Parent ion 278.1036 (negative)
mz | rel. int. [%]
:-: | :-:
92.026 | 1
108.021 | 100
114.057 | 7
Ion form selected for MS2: [M-H]-. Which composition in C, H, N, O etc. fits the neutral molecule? C14H17NO5. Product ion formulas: 114.057 C5H8NO2-; 108.021 C6H4O2-. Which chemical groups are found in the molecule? carboxylic acid; amide; methoxy; benzene ring; pyrrolidine. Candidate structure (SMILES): COc1ccccc1OCC(=O)N1CCCC1C(=O)O. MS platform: Bruker timsTOF Pro 2. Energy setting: 60 eV. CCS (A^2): 166.9.
